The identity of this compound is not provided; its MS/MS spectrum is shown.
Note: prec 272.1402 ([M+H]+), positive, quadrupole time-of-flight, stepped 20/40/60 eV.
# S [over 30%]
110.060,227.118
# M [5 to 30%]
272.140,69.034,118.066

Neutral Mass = 271.1321
Precursor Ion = C15H18N3O2+
Fragments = 227.118 C14H15N2O+, 118.066 C8H8N+, 110.060 C6H8NO+
Neutral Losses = CH3NO (formamide (or NH3 + CO)) to 227.118
Formula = C15H17N3O2
Rdbe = 9
Groups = amide, aniline nitrogen, benzene ring
Smiles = Cc1nc(CN2c3ccccc3CC2C(N)=O)c(C)o1
